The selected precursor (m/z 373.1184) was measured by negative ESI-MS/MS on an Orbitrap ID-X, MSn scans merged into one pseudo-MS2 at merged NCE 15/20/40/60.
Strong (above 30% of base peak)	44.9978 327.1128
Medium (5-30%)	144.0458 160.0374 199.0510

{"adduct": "[M+HCOO]-", "candidate_formulas": "C16H16F4N2O (+1.0 ppm), C15H27Cl2FS (+2.3 ppm), C13H26ClFN2S2 (-2.4 ppm), C21H16N2O2 (-3.0 ppm), C19H15F3N2 (+4.5 ppm); 29 CHNOPSFCl formulas within 5 ppm", "formula": "C21H16N2O2", "smiles": "O=C(NCc1cncc(-c2ccco2)c1)c1cccc2ccccc12"}
